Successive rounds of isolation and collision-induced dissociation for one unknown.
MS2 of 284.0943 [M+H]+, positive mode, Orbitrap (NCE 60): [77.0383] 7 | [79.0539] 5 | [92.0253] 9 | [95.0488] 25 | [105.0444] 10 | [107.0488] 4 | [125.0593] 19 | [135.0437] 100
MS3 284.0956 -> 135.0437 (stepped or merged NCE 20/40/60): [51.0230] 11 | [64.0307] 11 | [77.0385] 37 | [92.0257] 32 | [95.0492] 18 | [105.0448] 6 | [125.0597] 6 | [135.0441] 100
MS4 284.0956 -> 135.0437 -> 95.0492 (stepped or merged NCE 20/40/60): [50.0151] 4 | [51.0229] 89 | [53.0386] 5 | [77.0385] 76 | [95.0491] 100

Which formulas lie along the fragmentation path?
C13H18NO4S+ -(C5H11NO2S)-> C8H7O2+ -(C2O)-> C6H7O+
Candidate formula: C13H17NO4S. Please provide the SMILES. COc1ccc(C(=O)NC(CCSC)C(=O)O)cc1.
